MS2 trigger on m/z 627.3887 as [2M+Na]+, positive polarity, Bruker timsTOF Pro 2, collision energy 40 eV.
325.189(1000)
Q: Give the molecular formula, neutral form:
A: C18H26N2O2
